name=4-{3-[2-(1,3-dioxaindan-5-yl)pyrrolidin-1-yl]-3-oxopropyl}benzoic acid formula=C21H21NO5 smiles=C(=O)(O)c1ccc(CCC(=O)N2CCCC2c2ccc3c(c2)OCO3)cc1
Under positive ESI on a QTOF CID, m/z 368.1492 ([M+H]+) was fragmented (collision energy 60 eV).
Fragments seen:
91.0555 | 23%; 103.0553 | 10%; 105.0708 | 12%; 115.0552 | 57%; 117.0709 | 100%; 127.0547 | 11%; 135.0448 | 9%; 145.0657 | 21%
Collision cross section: 189.9
